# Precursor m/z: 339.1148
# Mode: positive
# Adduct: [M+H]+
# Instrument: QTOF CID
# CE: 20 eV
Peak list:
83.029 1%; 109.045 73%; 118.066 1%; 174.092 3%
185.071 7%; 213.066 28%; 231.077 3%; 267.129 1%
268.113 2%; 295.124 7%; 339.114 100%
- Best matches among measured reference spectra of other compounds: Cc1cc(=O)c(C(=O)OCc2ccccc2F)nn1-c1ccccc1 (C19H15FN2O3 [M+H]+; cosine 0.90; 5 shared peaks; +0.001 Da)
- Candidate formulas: C12H21ClFN4O2P (+0.2 ppm), C19H15FN2O3 (+2.5 ppm), C18H20ClFO3 (-2.9 ppm), C9H22ClF2N4O3P (-3.2 ppm), C11H22ClF3N2O2S (+9.6 ppm); 83 CHNOPSFCl formulas within 10 ppm
- Chemical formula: C19H15FN2O3
- Assigned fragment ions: 295.124 C18H16FN2O+, 213.066 C12H9N2O2+, 185.071 C11H9N2O+, 109.045 C7H6F+
- Structure, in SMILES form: Cc1cc(=O)c(C(=O)OCc2cccc(F)c2)nn1-c1ccccc1
